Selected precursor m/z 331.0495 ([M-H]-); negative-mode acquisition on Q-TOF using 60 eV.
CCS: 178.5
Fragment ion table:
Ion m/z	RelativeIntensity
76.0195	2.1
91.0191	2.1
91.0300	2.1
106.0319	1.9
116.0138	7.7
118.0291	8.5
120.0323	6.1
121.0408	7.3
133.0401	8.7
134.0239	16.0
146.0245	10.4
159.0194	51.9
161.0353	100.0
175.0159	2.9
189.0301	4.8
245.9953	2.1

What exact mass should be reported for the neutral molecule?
332.0564
From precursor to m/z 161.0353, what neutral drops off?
C8H7ClO2
Composition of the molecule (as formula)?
C16H13ClN2O4
Q: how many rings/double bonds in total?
11
Molecular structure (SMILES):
COc1cc(Cl)ccc1C(=O)Nc1ccc2c(c1)OCC(=O)N2
